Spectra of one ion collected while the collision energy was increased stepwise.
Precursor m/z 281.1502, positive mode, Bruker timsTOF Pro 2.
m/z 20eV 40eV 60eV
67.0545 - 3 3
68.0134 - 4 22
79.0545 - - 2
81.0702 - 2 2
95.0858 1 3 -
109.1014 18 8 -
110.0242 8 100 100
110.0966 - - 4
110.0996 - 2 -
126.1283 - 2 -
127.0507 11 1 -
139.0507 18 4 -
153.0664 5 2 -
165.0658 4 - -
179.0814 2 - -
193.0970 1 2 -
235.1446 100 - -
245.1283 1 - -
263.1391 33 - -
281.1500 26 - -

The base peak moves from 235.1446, C13H19N2O2+, at the lowest energy to 110.0242, C5H4NO2+, at the highest.
Which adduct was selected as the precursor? [M+H]+. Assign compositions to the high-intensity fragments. 263.1391 C14H19N2O3+, 235.1446 C13H19N2O2+, 139.0507 C6H7N2O2+, 127.0507 C5H7N2O2+, 110.0242 C5H4NO2+, 109.1014 C8H13+, 68.0134 C3H2NO+. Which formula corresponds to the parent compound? C14H20N2O4. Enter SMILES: CC(C)(C(=O)O)C1CCCN(C(=O)c2ncoc2C)C1.
